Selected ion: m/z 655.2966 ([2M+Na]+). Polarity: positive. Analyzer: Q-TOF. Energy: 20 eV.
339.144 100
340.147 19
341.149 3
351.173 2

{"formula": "C16H20N4O3"}
